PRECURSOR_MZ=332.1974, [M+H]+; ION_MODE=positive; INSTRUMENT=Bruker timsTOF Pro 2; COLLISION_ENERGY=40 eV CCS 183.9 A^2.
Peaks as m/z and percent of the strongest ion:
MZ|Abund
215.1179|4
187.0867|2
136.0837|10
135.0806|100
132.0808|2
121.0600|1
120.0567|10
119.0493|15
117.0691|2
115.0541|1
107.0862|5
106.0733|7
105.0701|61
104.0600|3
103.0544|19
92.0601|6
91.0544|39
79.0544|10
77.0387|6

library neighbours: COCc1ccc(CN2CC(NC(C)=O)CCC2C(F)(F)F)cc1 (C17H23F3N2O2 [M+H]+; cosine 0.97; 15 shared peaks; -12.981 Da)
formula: C18H25N3O3
fragments: 135.0806 C9H11O+, 119.0493 C8H7O+, 105.0701 C8H9+, 103.0544 C8H7+, 91.0544 C7H7+
smiles: CCn1cc(OC2COCC2NCc2ccc(COC)cc2)cn1
